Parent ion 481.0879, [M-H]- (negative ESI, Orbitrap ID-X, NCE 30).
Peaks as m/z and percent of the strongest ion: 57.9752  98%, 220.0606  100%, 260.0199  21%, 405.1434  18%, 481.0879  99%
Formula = C24H22N2O5S2
Smiles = CC(=Cc1ccccc1)C=C1SC(=S)N(CCCC(=O)Nc2ccc(C(=O)O)c(O)c2)C1=O
